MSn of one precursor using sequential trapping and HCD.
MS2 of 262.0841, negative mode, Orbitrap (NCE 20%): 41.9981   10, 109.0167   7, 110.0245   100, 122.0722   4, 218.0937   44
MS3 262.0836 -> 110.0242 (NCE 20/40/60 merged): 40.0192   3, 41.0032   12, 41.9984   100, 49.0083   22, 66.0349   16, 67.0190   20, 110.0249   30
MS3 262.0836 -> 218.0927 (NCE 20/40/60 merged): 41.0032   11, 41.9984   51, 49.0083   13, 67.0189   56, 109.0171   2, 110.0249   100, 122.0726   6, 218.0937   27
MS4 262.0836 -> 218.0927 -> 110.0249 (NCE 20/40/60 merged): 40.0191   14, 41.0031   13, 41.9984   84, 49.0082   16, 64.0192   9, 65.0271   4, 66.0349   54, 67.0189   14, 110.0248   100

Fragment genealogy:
C12H12N3O4- -(C7H8N2O2)-> C5H4NO2-
C12H12N3O4- -(CO2)-> C11H12N3O2- -(C6H8N2)-> C5H4NO2-
How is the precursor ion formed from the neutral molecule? [M-H]-
What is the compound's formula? C12H13N3O4
Top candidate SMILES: Cc1c(CNC(=O)c2ccc(C(=O)O)o2)cnn1C
